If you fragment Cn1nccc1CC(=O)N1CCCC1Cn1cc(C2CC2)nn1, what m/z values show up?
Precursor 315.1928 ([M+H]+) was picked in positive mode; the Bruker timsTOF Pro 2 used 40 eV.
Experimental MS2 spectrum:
m/e, Rel. Int. [%], ion
84.082, 26, C5H10N+
95.062, 20, C5H7N2+
123.056, 4, C6H7N2O+
206.130, 100, C11H16N3O+
CCS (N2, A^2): 165.6
